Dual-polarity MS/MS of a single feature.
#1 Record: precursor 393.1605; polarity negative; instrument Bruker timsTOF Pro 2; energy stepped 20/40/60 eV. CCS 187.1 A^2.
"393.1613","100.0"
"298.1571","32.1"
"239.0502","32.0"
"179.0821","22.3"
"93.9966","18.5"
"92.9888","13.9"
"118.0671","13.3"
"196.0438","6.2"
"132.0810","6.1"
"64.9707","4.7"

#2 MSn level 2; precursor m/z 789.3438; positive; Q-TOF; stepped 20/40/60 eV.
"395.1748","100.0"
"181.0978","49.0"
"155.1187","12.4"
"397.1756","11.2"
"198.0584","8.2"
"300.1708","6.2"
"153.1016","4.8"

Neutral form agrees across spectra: 394.1678 from 393.1605 as [M-H]-, 394.1683 from 789.3438 as [2M+H]+.
formula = C18H26N4O4S
fragments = from the [M-H]- precursor, 298.1571 C17H20N3O2-; 179.0821 C9H11N2O2-; 118.0671 C8H8N-; 93.9966 CH4NO2S-; 92.9888 CH3NO2S-
smiles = CNS(=O)(=O)Cc1ccc(CNC(=O)N2CCCC3C(=O)N(C)CC32)cc1
